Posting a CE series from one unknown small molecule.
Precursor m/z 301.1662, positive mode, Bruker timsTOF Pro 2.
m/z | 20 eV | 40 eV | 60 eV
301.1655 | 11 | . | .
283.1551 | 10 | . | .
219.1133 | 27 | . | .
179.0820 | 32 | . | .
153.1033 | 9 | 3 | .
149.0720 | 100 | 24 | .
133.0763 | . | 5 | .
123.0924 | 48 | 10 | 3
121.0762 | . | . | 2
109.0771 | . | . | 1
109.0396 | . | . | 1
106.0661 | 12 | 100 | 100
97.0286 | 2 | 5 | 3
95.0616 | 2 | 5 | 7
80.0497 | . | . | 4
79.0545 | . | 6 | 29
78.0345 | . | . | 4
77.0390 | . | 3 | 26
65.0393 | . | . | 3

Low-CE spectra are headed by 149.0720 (C8H9N2O+); high-CE spectra are headed by 106.0661 (C7H8N+).
adduct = [M+H]+
formula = C16H20N4O2
smiles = Cc1cccnc1CNC(=O)C1CCOC1c1cnn(C)c1
